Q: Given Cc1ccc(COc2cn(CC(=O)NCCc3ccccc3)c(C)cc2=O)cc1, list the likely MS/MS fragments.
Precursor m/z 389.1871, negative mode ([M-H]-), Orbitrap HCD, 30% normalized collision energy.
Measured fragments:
+++ (> 30 %):
137.0479 [C7H7NO2-]
++ (5–30 %):
123.0324 [C6H5NO2-], 227.0953 [C14H13NO2-], 242.1190 [C15H16NO2-]
+ (≤ 5 %):
108.0452 [C6H6NO-], 110.0246, 122.0246 [C6H4NO2-], 136.0402 [C7H6NO2-], 138.0558 [C7H8NO2-], 228.1035 [C14H14NO2-], 282.1017 [C16H14N2O3-], 283.1095 [C16H15N2O3-], 284.1170 [C16H16N2O3-], 285.1258 [C16H17N2O3-], 389.1889 [C24H25N2O3-]
